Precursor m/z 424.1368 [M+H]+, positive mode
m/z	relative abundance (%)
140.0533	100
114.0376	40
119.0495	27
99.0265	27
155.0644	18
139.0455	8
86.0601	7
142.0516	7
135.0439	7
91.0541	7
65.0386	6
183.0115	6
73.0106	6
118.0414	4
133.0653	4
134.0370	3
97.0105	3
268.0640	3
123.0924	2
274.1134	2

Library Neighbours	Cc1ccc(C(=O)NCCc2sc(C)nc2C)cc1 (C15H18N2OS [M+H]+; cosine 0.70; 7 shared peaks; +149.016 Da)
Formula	C19H25N3O4S2
Fragments	155.0644 C7H11N2S+, 140.0533 C7H10NS+, 139.0455 C7H9NS+, 119.0495 C8H7O+, 114.0376 C5H8NS+
Smiles	Cc1nc(C)c(C(C)NC(=O)c2cc(S(=O)(=O)N3CCOCC3)ccc2C)s1
Instrument	Bruker timsTOF Pro 2
Collision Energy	60 eV
Ccs	192.0
